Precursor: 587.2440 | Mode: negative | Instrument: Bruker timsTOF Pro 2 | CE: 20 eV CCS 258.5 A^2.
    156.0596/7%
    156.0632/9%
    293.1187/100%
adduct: [2M-H]-
neutral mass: 294.1263
formula: C12H18N6OS
precursor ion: C24H35N12O2S2-
fragments: 293.1187 C12H17N6OS-; 156.0596 C6H10N3S-
groups: urea, pyrazole
smiles: n1nc(NC(=O)Nc2cnn(CC)c2)sc1C(C)(C)C
